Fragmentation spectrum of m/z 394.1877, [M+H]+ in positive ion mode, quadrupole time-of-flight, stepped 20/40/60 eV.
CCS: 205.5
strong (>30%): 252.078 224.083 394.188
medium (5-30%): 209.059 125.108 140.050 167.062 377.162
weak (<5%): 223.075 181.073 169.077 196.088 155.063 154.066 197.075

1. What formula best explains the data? C21H23N5O3
2. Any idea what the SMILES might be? Cn1c(=O)[nH]c2ncc(-c3cccc(C(=O)N4CCCC(CC(N)=O)C4)c3)cc21
3. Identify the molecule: 2-[1-(3-{1-methyl-2-oxo-1H,2H,3H-imidazo[4,5-b]pyridin-6-yl}benzoyl)piperidin-3-yl]acetamide
